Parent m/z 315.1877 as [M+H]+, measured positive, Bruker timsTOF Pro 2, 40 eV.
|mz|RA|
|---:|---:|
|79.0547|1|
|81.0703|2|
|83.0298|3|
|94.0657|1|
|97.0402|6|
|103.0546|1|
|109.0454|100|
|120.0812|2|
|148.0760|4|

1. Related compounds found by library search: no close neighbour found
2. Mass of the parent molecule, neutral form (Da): 314.1794
3. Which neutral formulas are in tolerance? C19H23FN2O (+3.1 ppm), C9H21F3N8O (+4.4 ppm), C14H29F2O3P (-5.8 ppm), C22H22N2 (+6.8 ppm); 23 CHNOPSFCl formulas within 10 ppm
4. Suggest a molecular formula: C19H23FN2O
5. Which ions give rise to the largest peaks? 148.0760 C9H10NO+; 109.0454 C7H6F+; 97.0402 C4H5N2O+
6. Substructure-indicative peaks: 109.0454 = fluorobenzyl
7. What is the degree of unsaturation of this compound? 9
8. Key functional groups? amide; nitrile; benzene ring; aryl fluoride
9. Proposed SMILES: CCC(Cc1ccc(F)cc1)NC(=O)C1(C#N)CC12CCCC2
